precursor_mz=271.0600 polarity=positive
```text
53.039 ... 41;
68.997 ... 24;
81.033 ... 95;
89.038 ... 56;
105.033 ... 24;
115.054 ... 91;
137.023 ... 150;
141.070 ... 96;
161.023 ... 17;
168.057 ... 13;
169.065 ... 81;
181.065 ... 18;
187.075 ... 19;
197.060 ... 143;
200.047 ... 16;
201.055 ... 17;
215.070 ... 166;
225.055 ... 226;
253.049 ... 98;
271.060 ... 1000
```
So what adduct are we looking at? [M+H]+
Monoisotopic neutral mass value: 270.0528
Elemental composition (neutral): C15H10O5
Write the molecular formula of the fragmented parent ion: C15H11O5+
Give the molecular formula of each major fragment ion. 253.049 C15H9O4+, 225.055 C14H9O3+, 81.033 C5H5O+
Sum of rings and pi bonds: 11
Which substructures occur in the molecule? phenol, benzene ring
What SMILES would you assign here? O=c1c(-c2ccc(O)c(O)c2)coc2cc(O)ccc12
What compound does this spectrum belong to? 3',4',7-Trihydroxyisoflavone
Natural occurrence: Streptomyces avermitilis, Dalbergia odorifera, Streptomyces cavourensis, among others
MS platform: Orbitrap ID-X, MSn scans merged into one pseudo-MS2
Collision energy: stepped or merged NCE 20/40/45/60
